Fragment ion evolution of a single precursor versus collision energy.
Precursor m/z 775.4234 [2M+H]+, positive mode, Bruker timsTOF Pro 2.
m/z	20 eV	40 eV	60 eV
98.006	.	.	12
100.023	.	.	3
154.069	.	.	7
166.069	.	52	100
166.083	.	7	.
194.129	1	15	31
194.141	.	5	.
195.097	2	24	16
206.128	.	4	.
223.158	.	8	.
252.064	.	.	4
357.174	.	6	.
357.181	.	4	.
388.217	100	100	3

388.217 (C20H30N5OS+) is most intense at low collision energy but is overtaken by 166.069 (C9H12NS+) at high collision energy.
Which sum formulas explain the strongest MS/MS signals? 388.217 C20H30N5OS+, 195.097 C10H15N2S+, 194.129 C10H16N3O+, 166.069 C9H12NS+, 98.006 C4H4NS+. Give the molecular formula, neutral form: C20H29N5OS. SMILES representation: Cc1c(C2C(CNCc3cnc(C4CCCC4)s3)CC(=O)N2C)cnn1C.
